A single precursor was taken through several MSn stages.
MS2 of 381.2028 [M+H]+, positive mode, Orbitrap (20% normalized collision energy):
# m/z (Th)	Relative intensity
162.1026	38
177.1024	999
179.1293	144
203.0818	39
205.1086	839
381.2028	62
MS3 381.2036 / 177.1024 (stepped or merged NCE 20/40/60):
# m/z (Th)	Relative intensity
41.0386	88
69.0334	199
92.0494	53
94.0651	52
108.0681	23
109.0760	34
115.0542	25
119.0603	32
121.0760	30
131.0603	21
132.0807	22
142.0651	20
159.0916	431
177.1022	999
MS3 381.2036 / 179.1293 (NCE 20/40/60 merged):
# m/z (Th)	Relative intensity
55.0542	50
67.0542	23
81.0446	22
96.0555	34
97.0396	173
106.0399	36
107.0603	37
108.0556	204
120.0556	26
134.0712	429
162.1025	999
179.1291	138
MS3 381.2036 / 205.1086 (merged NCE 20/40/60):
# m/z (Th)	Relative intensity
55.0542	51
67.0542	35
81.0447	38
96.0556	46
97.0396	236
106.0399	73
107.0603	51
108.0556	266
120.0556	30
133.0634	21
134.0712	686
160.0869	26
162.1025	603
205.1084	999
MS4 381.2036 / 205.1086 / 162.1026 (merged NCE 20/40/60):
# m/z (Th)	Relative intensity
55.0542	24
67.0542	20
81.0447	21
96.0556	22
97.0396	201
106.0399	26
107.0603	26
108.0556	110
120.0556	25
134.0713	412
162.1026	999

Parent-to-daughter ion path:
C20H25N6O2+, minus C10H12N4O gives C10H13N2O+
C20H25N6O2+, minus C11H10N2O2 gives C9H15N4+
C20H25N6O2+, minus C10H12N2O gives C10H13N4O+, minus CHNO gives C9H12N3+
Formula	C20H24N6O2
Smiles	O=C(Nc1ccccc1N1CCCC1=O)NC1CCCN(c2ncccn2)C1
